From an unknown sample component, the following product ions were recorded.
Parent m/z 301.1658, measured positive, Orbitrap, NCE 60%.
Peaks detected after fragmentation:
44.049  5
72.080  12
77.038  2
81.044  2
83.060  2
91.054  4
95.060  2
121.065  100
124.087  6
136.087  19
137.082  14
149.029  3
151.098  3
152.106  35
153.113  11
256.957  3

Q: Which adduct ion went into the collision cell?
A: [M+H]+
Q: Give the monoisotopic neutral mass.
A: 300.1586
Q: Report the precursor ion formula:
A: C16H21N4O2+
Q: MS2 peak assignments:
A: 152.106 C7H12N4+; 136.087 C7H10N3+; 121.065 C8H9O+
Q: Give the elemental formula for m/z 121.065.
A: C8H9O+
Q: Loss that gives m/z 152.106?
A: C9H9O2
Q: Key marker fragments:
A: 121.065 = methoxybenzyl; 91.054 = benzyl/tropylium; 77.038 = phenyl
Q: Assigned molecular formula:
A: C16H20N4O2
Q: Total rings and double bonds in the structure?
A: 9
Q: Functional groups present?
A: amide; methoxy; aniline nitrogen; benzene ring; pyrimidine
Q: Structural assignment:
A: COc1ccc(CC(=O)NCc2ccnc(N(C)C)n2)cc1
